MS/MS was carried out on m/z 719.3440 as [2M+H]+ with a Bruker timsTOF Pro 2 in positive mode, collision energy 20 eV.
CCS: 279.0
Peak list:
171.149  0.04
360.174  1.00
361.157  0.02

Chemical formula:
C19H25N3O2S
Proposed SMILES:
Cc1ccc(-c2c[nH]cc2C(=O)N2CCC(NC(=O)C(C)C)CC2)s1
